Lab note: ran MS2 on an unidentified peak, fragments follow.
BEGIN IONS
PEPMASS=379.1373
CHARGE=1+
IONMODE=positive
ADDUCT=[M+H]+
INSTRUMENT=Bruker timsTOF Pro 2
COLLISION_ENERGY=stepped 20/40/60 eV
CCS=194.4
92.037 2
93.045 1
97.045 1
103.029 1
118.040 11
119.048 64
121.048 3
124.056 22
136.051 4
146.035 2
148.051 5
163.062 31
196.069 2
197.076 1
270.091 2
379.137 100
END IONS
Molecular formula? C21H16F2N4O. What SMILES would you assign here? O=C(NC(Cc1cccc(F)c1)c1cccc(F)c1)c1cnc2[nH]cnc2c1.
